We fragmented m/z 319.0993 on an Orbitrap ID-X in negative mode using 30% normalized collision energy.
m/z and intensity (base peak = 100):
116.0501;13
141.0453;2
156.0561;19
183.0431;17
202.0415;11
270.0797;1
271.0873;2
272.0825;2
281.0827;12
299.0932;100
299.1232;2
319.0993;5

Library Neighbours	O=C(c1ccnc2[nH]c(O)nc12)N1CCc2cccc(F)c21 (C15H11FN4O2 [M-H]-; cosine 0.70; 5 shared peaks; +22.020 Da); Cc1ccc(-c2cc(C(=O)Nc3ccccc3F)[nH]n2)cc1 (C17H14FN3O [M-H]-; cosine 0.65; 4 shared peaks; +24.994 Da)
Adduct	[M-H]-
Neutral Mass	320.1073
Formula	C18H13FN4O
Precursor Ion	C18H12FN4O-
Groups	amide; nitrile; benzene ring; pyrazole; aryl fluoride
Smiles	Cc1c(C#N)cccc1C(=O)Nc1cn[nH]c1-c1ccccc1F
